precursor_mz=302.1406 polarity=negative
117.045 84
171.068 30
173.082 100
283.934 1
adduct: [M-H]-
formula: C18H17N5
precursor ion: C18H16N5-
smiles: Cn1cnnc1-c1cccc(NCc2cccc3cc[nH]c23)c1
name: N-[(1H-indol-7-yl)methyl]-3-(4-methyl-4H-1,2,4-triazol-3-yl)aniline
instrument: Bruker timsTOF Pro 2
collision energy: 40 eV
ccs: 194.9
